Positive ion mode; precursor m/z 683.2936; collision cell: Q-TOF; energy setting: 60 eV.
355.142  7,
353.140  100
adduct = [2M+Na]+
formula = C17H22N4OS
fragments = 353.140 C17H22N4NaOS+
rdbe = 9
